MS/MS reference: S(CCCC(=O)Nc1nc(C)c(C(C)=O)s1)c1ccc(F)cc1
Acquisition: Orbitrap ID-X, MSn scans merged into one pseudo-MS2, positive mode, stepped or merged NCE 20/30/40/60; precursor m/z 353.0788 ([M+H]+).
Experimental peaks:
Abundant (above 30% of base peak): [115.032 [C4H7N2S+]; 127.001 [C6H4FS+]; 157.043 [C6H9N2OS+]; 197.043 [C10H10FOS+]]
Less abundant (5-30%): [69.033 [C4H5O+]; 141.017 [C7H6FS+]; 155.033 [C8H8FS+]; 169.048 [C9H10FS+]]
